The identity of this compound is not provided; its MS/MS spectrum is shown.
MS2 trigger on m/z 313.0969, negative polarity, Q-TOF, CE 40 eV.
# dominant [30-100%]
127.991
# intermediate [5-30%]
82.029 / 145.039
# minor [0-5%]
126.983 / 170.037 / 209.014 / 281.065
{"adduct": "[M-H]-", "formula": "C14H19ClN2O4", "smiles": "COC(=O)CCCNC(=O)c1cnc(OC(C)C)c(Cl)c1"}
